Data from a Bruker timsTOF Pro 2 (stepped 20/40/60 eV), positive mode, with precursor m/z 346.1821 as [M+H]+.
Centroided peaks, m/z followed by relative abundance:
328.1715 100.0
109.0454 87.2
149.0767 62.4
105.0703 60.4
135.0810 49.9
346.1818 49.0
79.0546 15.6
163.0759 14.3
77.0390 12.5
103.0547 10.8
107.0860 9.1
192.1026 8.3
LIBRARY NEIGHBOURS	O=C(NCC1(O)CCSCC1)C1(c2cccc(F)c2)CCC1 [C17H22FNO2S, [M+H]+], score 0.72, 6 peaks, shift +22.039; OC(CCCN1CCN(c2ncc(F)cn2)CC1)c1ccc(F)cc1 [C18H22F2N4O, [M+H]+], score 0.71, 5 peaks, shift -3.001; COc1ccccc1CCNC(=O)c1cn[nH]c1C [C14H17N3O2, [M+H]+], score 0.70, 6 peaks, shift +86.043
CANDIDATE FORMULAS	C20H24FNO3 (+2.3 ppm), C10H25F2N7O2S (-3.0 ppm), C15H22F3N5O (-8.2 ppm); 41 CHNOPSFCl formulas within 10 ppm
FORMULA	C20H24FNO3
FRAGMENTS	328.1715 C20H23FNO2+; 149.0767 C10H10F+; 109.0454 C7H6F+
SMILES	Cc1cc(C)cc(OCC(=O)NCC(CO)Cc2ccc(F)cc2)c1
